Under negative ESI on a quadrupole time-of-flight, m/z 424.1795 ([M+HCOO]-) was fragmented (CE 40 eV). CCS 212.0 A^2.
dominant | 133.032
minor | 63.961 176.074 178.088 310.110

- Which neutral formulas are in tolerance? C20H29NO4S (-1.1 ppm), C18H23F2N5O2 (-1.8 ppm), C13H26F5N5S (-4.2 ppm), C15H24F3N5O3 (-4.8 ppm); 63 CHNOPSFCl formulas within 10 ppm
- Chemical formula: C20H29NO4S
- Putative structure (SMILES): O=C(CCS(=O)(=O)C1CCCC1)NCc1ccccc1OC1CCCC1
- What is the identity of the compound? 3-(cyclopentanesulfonyl)-N-{[2-(cyclopentyloxy)phenyl]methyl}propanamide
